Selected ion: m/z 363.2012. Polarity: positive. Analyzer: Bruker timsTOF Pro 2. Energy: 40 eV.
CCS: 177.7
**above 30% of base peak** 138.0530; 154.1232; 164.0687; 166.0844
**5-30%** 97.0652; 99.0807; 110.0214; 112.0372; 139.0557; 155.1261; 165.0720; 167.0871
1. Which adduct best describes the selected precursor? [M+H]+
2. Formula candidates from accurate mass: C16H25F3N4O2 (+2.7 ppm), C11H23F5N8 (-7.3 ppm), C15H31N4O2PS (+9.4 ppm); 45 CHNOPSFCl formulas within 10 ppm
3. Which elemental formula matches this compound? C16H25F3N4O2
4. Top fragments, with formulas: 166.0844 C7H11F3N+, 164.0687 C7H9F3N+, 138.0530 C5H7F3N+
5. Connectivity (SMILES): o1nc(C)nc1C(NC1CCN(CC(F)(F)F)CC1)C1CCOCC1
6. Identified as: N-[(3-methyl-1,2,4-oxadiazol-5-yl)(oxan-4-yl)methyl]-1-(2,2,2-trifluoroethyl)piperidin-4-amine
